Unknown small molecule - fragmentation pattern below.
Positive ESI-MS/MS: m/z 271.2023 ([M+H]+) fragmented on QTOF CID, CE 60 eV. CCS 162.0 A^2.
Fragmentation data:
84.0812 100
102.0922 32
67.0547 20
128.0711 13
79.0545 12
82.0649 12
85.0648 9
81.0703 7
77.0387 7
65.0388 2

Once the [M+H]+ adduct is accounted for, M = 271.2023 - 1.0073 = 270.1950 Da.
My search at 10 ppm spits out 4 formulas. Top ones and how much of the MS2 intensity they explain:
C14H26N2O3 +2.5 ppm, 97%
C12H23FN6 -6.7 ppm, 79%
C7H23FN8O2 +8.2 ppm, 15%
Assigning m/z 102.0922 as C5H12NO+ works for C14H26N2O3; the same peak has no subformula in C12H23FN6.
Best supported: C14H26N2O3, mass error +2.5 ppm, RDBE 3.
Identify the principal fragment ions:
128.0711 C6H10NO2+, loss of C8H17NO
102.0922 C5H12NO+, loss of C9H15NO2
85.0648 C5H9O+, loss of C9H18N2O2
84.0812 C5H10N+, loss of C9H17NO3
82.0649 C5H8N+, loss of C9H19NO3
81.0703 C6H9+, loss of C8H18N2O3
79.0545 C6H7+, loss of C8H20N2O3
77.0387 C6H5+, loss of C8H22N2O3
67.0547 C5H7+, loss of C9H20N2O3
Formula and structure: C14H26N2O3; CCOC1CC(CCNC(=O)N2CCCC2CO)C1
